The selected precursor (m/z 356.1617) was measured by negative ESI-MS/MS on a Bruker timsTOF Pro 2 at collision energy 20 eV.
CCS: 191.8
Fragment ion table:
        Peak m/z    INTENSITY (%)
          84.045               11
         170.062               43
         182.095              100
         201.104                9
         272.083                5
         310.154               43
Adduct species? [M+HCOO]-
Which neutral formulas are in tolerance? C18H21N3O2 (+0.4 ppm), C13H24F3N3S (-2.6 ppm), C10H22FN5O5 (+9.6 ppm); 26 CHNOPSFCl formulas within 10 ppm
What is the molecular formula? C18H21N3O2
Which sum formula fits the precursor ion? C19H22N3O4-
Index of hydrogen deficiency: 10
Propose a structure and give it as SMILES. Cc1noc(C)c1CN(C)C(=O)NC1C2Cc3ccccc3C21
